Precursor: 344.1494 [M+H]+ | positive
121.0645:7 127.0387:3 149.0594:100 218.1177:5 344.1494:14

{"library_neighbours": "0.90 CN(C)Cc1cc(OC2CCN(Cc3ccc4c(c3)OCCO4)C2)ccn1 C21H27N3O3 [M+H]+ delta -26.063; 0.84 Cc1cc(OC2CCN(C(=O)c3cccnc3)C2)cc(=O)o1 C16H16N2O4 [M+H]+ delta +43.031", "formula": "C19H21NO5", "smiles": "CCOc1ccccc1C(=O)N1CCC(Oc2cc(C)oc(=O)c2)C1", "instrument": "Orbitrap ID-X", "collision_energy": "20% (normalized)"}
